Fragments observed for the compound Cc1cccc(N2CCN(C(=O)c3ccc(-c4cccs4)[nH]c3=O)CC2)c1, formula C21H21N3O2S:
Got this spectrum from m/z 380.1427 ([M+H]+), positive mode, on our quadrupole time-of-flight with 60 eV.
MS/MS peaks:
104.0502 14
110.9906 7
120.0087 23
121.0114 65
133.0115 16
134.0973 9
148.0225 30
149.0057 5
176.0169 10
177.1391 3
204.0120 100
206.0094 7
CCS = 193.1
